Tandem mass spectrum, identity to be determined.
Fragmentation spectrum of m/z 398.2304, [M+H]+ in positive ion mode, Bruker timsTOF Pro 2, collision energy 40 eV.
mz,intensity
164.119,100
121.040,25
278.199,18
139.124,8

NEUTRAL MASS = 397.2226
FORMULA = C20H27N7O2
GROUPS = lactam, tertiary amine, urea, pyridine, piperazine, pyrazole
SMILES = Cc1cc(N2CCCC(N3CCN(C(=O)Nc4ccncc4)CC3)C2=O)n(C)n1
